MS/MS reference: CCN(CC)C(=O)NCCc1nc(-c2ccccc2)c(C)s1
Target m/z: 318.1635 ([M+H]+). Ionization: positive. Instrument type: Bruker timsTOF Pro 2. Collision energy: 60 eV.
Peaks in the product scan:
* 105.070|34
* 115.055|71
* 116.062|34
* 134.019|100
* 148.034|30
* 149.042|37
* 189.061|92 <C11H11NS+>
* 202.069|44 <C12H12NS+>
Ion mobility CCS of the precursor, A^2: 175.1
